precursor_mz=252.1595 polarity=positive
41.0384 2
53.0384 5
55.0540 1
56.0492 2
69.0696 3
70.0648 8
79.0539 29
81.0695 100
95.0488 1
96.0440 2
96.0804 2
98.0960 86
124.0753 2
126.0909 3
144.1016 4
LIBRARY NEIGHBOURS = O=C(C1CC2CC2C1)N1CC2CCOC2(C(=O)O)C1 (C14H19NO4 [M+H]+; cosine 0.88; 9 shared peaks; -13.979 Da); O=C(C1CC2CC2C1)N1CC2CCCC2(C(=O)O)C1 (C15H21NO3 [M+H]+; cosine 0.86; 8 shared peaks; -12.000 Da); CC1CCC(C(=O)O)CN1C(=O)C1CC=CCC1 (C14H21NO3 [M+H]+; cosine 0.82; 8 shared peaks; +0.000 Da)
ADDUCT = [M+H]+
FORMULA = C14H21NO3
SMILES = CC1(C(=O)O)CCCN(C(=O)C2CC=CCC2)C1
INSTRUMENT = Orbitrap ID-X
COLLISION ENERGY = 60% (normalized)
